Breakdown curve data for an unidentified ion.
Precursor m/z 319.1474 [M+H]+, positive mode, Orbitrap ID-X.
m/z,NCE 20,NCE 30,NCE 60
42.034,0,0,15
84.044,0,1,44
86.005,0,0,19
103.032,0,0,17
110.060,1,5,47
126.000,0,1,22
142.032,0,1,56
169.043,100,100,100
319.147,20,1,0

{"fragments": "169.043 C7H9N2OS+, 126.000 C5H4NOS+", "formula": "C17H22N2O2S", "smiles": "c1cc(C)cc(OCCSc2nc(=O)cc(C)[nH]2)c1C(C)C"}
